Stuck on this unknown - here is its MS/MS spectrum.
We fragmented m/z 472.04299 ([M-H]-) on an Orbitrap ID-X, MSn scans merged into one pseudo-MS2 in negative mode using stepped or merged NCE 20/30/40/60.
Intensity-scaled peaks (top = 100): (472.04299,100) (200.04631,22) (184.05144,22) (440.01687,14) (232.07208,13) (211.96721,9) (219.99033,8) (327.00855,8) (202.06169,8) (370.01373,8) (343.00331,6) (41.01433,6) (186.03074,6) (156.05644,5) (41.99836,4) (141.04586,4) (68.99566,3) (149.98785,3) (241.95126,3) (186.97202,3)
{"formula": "C20H16Cl2F3N3O3", "smiles": "CON=CNC(=O)c1ccc(C2=NOC(c3cc(Cl)cc(Cl)c3)(C(F)(F)F)C2)cc1C", "name": "Fluxametamide"}
